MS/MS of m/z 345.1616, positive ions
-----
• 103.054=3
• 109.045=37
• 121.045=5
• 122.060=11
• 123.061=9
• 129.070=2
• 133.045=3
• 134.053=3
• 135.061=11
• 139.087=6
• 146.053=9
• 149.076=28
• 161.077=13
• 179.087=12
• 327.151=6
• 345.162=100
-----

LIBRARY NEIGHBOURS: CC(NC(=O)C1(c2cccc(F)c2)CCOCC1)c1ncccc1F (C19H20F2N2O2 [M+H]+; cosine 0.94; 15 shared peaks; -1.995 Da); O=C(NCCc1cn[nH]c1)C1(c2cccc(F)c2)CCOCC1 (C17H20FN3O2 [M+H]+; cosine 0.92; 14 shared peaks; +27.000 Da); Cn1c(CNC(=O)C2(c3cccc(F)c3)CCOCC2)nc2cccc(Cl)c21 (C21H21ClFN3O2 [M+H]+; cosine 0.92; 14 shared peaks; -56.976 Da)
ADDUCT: [M+H]+
FORMULA: C19H21FN2O3
SMILES: COc1ccnc(CNC(=O)C2(c3cccc(F)c3)CCOCC2)c1
NAME: 4-(3-fluorophenyl)-N-[(4-methoxypyridin-2-yl)methyl]oxane-4-carboxamide
INSTRUMENT: Bruker timsTOF Pro 2
COLLISION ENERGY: 20/40/60 eV combined
CCS: 181.8
